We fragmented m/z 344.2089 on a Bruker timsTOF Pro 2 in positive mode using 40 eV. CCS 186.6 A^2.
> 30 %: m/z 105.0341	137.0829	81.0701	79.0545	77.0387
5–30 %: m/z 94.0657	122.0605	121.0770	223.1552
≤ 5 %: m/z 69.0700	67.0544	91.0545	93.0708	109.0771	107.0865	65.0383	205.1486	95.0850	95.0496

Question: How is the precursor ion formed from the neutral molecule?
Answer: [M+H]+
Question: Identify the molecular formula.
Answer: C18H25N5O2
Question: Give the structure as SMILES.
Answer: CC(C)(O)CCn1nnc(C2(NC(=O)c3ccccc3)CCCC2)n1
Question: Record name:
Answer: N-{1-[2-(3-hydroxy-3-methylbutyl)-2H-1,2,3,4-tetrazol-5-yl]cyclopentyl}benzamide
